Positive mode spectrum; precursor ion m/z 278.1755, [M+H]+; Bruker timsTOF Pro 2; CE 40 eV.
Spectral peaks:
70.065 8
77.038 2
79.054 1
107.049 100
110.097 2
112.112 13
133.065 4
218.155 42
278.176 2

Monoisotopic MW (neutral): 277.1678
State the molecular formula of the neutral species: C16H23NO3
Top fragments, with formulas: 218.155 C14H20NO+; 133.065 C9H9O+; 112.112 C7H14N+; 107.049 C7H7O+; 70.065 C4H8N+
Diagnostic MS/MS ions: 107.049 = hydroxybenzyl; 77.038 = phenyl
Substructures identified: carboxylic acid; phenol; tertiary amine; benzene ring; piperidine
What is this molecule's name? 3-{4-[2-(4-hydroxyphenyl)ethyl]piperidin-1-yl}propanoic acid
Structure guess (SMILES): O=C(O)CCN1CCC(CCc2ccc(O)cc2)CC1
